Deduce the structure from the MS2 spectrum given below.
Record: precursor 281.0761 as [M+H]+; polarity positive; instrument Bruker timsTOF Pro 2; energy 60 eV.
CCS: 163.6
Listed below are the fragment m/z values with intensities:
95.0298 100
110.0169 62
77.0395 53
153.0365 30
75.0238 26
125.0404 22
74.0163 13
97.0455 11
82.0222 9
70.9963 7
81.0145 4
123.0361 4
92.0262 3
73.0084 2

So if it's [M+H]+, the molecule itself is 281.0761 - 1.0073 = 280.0688 Da.
Entry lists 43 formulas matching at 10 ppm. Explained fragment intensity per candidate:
C11H7F3N6 +1.4 ppm, 100%
C10H14F2N2O3S -1.8 ppm, 100%
C13H13FN2O2S +2.3 ppm, 100%
C8H8F4N6O -2.7 ppm, 100%
C10H11F3N2O4 +6.2 ppm, 100%
The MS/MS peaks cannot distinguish C13H13FN2O2S from C11H7F3N6. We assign C13H13FN2O2S (+2.3 ppm error, RDBE 8).
Reading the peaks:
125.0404 C7H6FO+, loss of C6H8N2OS
110.0169 C6H3FO+, loss of C7H11N2OS
97.0455 C6H6F+, loss of C7H8N2O2S
95.0298 C6H4F+, loss of C7H10N2O2S
82.0222 C5H3F+, loss of C8H11N2O2S
81.0145 C5H2F+, loss of C8H12N2O2S
It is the C13H13FN2O2S compound drawn as c1(C)nc(CNC(=O)c2ccc(OC)c(F)c2)cs1.
